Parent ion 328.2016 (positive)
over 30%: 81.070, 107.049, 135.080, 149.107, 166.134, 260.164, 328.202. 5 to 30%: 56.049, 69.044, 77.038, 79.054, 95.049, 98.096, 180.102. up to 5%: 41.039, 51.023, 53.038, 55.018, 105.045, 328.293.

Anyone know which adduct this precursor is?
[M+H]+
Write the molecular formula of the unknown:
C19H25N3O2
Which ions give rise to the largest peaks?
260.164 C16H22NO2+; 180.102 C10H14NO2+; 166.134 C9H16N3+; 149.107 C9H13N2+; 135.080 C9H11O+; 107.049 C7H7O+; 81.070 C6H9+; 69.044 C3H5N2+
Report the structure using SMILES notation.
CCOc1ccc(CC(=O)NC2CCC(n3cccn3)CC2)cc1
Instrument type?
Orbitrap ID-X, MSn scans merged into one pseudo-MS2
Collision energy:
stepped or merged NCE 20/30/40/60
